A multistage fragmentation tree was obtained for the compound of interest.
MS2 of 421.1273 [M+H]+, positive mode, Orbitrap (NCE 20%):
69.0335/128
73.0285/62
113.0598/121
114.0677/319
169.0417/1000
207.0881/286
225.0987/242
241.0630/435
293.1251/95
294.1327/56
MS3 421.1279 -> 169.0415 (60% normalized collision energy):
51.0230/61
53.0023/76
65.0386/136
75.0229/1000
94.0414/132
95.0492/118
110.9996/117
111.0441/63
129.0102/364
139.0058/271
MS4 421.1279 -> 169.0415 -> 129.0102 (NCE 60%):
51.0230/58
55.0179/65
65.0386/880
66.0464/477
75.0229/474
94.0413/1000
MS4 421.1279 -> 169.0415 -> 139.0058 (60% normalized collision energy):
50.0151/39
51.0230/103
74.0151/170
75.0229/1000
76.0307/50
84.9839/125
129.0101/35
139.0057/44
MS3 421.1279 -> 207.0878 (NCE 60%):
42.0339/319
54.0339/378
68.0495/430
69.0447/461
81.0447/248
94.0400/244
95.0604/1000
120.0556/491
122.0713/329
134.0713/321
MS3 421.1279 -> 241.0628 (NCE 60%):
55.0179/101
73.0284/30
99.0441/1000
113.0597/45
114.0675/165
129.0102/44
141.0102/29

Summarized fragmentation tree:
C19H22ClN4O5+ -(C10H12N4O4)-> C9H10ClO+ -(C3H4)-> C6H6ClO+
C19H22ClN4O5+ -(C10H11ClO3)-> C9H11N4O2+
C19H22ClN4O5+ -(C7H8N4O2)-> C12H14ClO3+
{"formula": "C19H21ClN4O5", "name": "Etofylline clofibrate", "smiles": "Cn1c(=O)c2c(ncn2CCOC(=O)C(C)(C)Oc2ccc(Cl)cc2)n(C)c1=O"}
